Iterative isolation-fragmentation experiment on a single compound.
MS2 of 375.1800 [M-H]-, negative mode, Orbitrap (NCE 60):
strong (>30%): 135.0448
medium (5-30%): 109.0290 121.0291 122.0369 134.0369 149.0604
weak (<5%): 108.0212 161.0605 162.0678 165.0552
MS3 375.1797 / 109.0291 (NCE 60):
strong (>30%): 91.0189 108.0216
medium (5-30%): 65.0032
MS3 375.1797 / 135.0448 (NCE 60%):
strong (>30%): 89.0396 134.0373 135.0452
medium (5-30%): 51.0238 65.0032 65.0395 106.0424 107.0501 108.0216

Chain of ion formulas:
C21H27O6-, minus C15H22O4 gives C6H5O2-
C21H27O6-, minus C13H20O4 gives C8H7O2-
Q: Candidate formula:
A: C21H28O6
Q: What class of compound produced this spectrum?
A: Linear diarylheptanoids
Q: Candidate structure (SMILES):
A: COc1cc(CCC(O)CC(O)CCc2ccc(O)c(OC)c2)ccc1O
Q: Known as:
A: 1,7-bis(4-hydroxy-3-methoxyphenyl)heptane-3,5-diol
